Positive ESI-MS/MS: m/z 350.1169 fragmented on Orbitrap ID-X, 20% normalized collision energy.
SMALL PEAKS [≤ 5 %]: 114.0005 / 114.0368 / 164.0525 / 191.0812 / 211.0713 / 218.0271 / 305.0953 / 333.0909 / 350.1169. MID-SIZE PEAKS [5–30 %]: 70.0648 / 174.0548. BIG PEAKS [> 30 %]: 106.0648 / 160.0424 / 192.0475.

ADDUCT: [M+H]+
NEUTRAL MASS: 349.1096
FORMULA: C16H19N3O4S
CLASS: Beta lactams
SMILES: CC1(C)SC2C(NC(=O)C(N)c3ccccc3)C(=O)N2C1C(=O)O
NAME: Ampicillin
REPORTED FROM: Streptomyces niveus, Streptomyces koyangensis, among others
